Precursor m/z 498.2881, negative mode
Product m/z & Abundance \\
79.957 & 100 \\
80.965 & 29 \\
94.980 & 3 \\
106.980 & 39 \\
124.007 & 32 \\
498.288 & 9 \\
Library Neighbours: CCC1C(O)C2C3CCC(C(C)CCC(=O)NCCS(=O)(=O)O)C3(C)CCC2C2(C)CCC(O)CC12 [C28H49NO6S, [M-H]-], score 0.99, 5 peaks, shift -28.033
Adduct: [M-H]-
Formula: C26H45NO6S
Class: Steroids and steroid derivatives / Bile acids, alcohols and derivatives
Np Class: Terpenoids > Steroids
Smiles: CC(CCC(=O)NCCS(=O)(=O)O)C1CCC2C3C(O)CC4CC(O)CCC4(C)C3CCC12C
Reported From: Homo sapiens
Instrument: Orbitrap ID-X
Collision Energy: 75% (normalized)
